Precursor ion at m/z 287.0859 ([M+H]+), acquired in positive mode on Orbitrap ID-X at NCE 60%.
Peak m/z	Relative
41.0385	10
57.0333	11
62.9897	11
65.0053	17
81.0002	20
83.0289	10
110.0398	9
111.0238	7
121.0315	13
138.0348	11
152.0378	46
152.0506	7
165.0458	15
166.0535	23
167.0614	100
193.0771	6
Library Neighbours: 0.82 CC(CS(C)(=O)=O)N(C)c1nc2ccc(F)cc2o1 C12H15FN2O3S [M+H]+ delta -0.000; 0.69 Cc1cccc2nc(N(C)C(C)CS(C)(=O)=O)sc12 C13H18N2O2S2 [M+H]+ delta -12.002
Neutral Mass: 286.0787
Formula: C12H15FN2O3S
Rdbe: 6
Smiles: CC(CS(C)(=O)=O)N(C)c1nc2c(F)cccc2o1
